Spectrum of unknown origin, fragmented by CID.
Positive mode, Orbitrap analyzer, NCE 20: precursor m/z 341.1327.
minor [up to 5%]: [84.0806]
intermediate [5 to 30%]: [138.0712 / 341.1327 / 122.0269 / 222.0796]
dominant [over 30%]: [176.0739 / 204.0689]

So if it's [M+H]+, the molecule itself is 341.1327 - 1.0073 = 340.1254 Da.
formula_candidates=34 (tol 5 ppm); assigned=C16H21FN2O3S; error=-0.8 ppm; rdbe=7
Which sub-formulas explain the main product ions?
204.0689 C8H14NO3S+, loss of C8H8FN
176.0739 C7H14NO2S+, loss of C9H8FNO
138.0712 C8H9FN+, loss of C8H13NO3S
122.0269 C3H8NO2S+, loss of C13H14FNO
The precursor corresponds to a C16H21FN2O3S species with structure CCS(=O)(=O)N1CCC(C(=O)N2CCc3cc(F)ccc32)CC1.
